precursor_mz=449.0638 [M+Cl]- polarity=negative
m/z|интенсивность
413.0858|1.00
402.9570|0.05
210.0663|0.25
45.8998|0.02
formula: C20H13F3N4O3
smiles: O=C(Cc1nnc(-c2ccc3ncccc3c2)o1)Nc1ccc(OC(F)(F)F)cc1
instrument: Orbitrap ID-X
collision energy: 15% (normalized)
